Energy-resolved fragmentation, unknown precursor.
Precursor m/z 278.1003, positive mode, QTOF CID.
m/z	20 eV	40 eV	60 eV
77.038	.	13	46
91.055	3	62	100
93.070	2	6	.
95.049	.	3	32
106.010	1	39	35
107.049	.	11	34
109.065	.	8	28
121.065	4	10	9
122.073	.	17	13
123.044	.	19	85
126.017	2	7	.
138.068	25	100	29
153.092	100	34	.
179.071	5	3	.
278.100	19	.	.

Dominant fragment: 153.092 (C9H13O2+) at low energy, 91.055 (C7H7+) at high energy.
1. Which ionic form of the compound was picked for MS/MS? [M+H]+
2. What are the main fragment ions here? 153.092 C9H13O2+, 122.073 C8H10O+, 109.065 C7H9O+, 107.049 C7H7O+, 106.010 C3H2F2NO+, 91.055 C7H7+, 77.038 C6H5+
3. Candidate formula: C12H14F3NO3
4. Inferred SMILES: c1c(C(=O)NCC(F)(F)F)cc(OC)c(C)c1OC
